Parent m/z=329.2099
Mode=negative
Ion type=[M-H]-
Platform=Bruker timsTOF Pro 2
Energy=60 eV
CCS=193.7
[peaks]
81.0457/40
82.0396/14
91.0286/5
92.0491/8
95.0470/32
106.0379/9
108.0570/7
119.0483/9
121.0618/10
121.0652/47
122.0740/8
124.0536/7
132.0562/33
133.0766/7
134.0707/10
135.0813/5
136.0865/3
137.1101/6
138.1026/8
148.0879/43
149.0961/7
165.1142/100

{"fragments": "148.0879 C8H10N3-, 124.0536 C5H6N3O-, 122.0740 C6H8N3-, 108.0570 C5H6N3-, 81.0457 C4H5N2-", "formula": "C17H26N6O", "groups": "amide; piperidine; pyrazole", "smiles": "Cc1nc(C2CCCCN2C(=O)c2cnn(C(C)(C)C)c2C)n[nH]1"}
